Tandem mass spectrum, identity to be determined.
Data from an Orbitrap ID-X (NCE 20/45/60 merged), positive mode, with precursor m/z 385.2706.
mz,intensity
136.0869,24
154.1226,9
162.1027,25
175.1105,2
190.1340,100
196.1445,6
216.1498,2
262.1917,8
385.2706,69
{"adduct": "[M+H]+", "precursor_ion": "C21H33N6O+", "formula": "C21H32N6O", "groups": "methoxy, aniline nitrogen, piperidine, pyrimidine", "smiles": "CCc1cc(N2CCCC(Nc3cc(COC)nc(C(C)(C)C)n3)C2)ncn1"}
